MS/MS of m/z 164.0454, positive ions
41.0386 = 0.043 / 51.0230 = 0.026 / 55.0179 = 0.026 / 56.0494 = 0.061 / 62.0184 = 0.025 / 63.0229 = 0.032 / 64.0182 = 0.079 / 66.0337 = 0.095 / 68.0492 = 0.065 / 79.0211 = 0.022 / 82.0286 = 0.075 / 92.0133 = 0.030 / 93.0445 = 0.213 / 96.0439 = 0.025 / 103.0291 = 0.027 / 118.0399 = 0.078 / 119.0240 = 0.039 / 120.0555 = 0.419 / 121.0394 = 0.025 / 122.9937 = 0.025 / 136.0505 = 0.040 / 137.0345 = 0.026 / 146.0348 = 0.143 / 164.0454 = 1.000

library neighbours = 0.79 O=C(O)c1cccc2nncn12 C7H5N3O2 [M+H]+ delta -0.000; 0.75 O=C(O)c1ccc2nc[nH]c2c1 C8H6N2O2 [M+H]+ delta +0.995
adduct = [M+H]+
candidate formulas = C7H5N3O2 (-0.3 ppm)
formula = C7H5N3O2
fragments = 146.0348 C7H4N3O+; 136.0505 C6H6N3O+; 120.0555 C6H6N3+; 118.0399 C6H4N3+
smiles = O=C(O)c1ccc2cncnn12
instrument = Orbitrap ID-X
collision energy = NCE 20/45/60 merged
